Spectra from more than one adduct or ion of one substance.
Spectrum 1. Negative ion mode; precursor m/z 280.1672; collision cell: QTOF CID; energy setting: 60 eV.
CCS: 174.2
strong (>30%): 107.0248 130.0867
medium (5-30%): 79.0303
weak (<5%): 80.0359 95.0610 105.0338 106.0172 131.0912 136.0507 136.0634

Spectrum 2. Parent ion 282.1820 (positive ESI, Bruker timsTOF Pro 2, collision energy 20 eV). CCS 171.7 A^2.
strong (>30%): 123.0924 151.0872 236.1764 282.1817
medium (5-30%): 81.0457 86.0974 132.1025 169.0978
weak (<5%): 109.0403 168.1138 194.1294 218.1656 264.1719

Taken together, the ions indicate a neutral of 281.1745 from 280.1672 as [M-H]-; 281.1747 from 282.1820 as [M+H]+.
FORMULA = C14H23N3O3
FRAGMENTS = from the [M+H]+ precursor, 236.1764 C13H22N3O+, 151.0872 C8H11N2O+, 132.1025 C6H14NO2+, 123.0924 C7H11N2+, 86.0974 C5H12N+
SMILES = C(=O)(O)C(NC(=O)Cc1ccn(C(C)C)n1)C(C)CC
